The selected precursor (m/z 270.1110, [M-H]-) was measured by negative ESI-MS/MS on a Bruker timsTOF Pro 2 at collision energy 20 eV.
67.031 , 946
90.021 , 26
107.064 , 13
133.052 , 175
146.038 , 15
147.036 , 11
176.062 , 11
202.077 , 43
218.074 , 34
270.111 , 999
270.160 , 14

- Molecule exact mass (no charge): 271.1182
- Formula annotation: C12H13N7O
- Write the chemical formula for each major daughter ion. 133.052 C6H5N4-; 67.031 C3H3N2-
- Inferred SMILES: Cn1nnc2cc(C(=O)NCCn3ccnc3)cnc21
